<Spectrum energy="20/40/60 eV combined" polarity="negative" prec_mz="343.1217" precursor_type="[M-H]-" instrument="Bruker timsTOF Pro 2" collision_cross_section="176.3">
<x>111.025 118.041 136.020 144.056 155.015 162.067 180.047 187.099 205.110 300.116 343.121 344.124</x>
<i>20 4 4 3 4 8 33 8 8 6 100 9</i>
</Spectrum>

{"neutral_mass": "344.1285", "precursor_ion": "C17H16FN4O3-", "fragments": "205.110 C10H13N4O-; 187.099 C10H11N4-; 180.047 C9H7FNO2-; 162.067 C8H8N3O-; 111.025 C6H4FO-", "formula": "C17H17FN4O3", "rdbe": "11", "groups": "amide, phenol, aniline nitrogen, benzene ring, pyridine, piperazine, aryl fluoride", "smiles": "NC(=O)c1cccnc1N1CCN(C(=O)c2ccc(F)cc2O)CC1"}
